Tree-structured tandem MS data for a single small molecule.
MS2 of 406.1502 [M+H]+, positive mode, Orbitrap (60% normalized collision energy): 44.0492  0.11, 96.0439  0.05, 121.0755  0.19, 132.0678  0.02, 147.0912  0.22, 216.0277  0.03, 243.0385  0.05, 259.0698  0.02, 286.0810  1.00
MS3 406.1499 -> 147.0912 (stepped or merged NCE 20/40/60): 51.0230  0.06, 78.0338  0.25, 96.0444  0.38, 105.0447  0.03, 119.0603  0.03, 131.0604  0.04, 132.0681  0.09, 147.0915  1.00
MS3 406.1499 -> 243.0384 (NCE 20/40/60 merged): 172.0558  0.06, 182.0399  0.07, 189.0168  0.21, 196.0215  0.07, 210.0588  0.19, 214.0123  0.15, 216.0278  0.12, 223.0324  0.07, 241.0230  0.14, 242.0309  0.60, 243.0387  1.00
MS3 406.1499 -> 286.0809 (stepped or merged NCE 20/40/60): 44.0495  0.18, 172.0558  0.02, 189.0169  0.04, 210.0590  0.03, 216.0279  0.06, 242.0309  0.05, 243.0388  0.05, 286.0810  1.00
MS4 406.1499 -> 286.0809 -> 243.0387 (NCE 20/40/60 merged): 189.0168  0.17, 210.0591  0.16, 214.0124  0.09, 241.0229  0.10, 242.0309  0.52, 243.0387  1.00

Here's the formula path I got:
C22H21FN5S+ -(C13H10FN3S)-> C9H11N2+
C22H21FN5S+ -(C9H13N3)-> C13H8FN2S+
C22H21FN5S+ -(C7H8N2)-> C15H13FN3S+ -(C2H5N)-> C13H8FN2S+
FORMULA: C22H20FN5S
SMILES: Cc1sc2ncnc(N3CCN(c4ccccn4)CC3)c2c1-c1ccc(F)cc1
